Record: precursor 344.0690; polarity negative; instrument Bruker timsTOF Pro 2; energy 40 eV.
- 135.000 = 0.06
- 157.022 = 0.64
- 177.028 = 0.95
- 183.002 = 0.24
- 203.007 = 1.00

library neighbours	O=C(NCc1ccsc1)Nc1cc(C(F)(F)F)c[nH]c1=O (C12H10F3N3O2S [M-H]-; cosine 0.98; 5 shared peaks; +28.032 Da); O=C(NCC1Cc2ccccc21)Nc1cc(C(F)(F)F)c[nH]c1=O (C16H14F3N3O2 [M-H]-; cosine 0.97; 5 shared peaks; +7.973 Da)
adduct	[M-H]-
neutral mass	345.0759
formula	C14H14F3N3O2S
fragments	203.007 C7H2F3N2O2-; 177.028 C6H4F3N2O-; 157.022 C6H3F2N2O-
smiles	CC(Cc1ccsc1)NC(=O)Nc1cc(C(F)(F)F)c[nH]c1=O
